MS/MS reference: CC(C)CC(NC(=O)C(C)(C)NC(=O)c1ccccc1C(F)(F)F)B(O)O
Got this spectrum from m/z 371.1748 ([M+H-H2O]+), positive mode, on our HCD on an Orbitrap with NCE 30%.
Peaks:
371.175|0.072(C17H23BF3N2O3+) 230.079|0.661 182.135|0.039 174.024|0.021 173.021|1.000(C8H4F3O+) 142.103|0.025(C6H13BNO2+)
